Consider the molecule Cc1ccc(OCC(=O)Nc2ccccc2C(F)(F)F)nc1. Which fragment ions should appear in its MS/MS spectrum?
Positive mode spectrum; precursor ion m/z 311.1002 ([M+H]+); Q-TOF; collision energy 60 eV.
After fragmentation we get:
65.0390:4 67.0552:3 78.0337:11[C5H4N+] 92.0504:35 94.0655:100[C6H8N+] 122.0603:13[C7H8NO+]
Collision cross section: 162.4
